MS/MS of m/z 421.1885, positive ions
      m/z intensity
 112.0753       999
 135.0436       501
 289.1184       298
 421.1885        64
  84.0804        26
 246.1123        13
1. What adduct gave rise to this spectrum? [M+H]+
2. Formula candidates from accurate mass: C13H25FN10O3S (-0.9 ppm), C14H26FN8O4P (+3.2 ppm), C23H24N4O4 (+3.5 ppm), C18H30F2N4OS2 (-4.0 ppm); 74 CHNOPSFCl formulas within 5 ppm
3. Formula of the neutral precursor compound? C23H24N4O4
4. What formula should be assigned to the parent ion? C23H25N4O4+
5. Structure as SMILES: Cc1ccccc1-c1noc(N2CCC(C(=O)NCc3ccc4c(c3)OCO4)CC2)n1
6. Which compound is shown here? N-[(2H-1,3-BENZODIOXOL-5-YL)METHYL]-1-[3-(2-METHYLPHENYL)-1,2,4-OXADIAZOL-5-YL]PIPERIDINE-4-CARBOXAMIDE
7. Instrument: Orbitrap ID-X
8. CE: NCE 20
